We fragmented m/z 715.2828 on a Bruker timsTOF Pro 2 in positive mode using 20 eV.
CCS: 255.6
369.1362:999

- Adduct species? [2M+Na]+
- Uncharged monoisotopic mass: 346.1463
- Neutral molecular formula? C17H22N4O2S
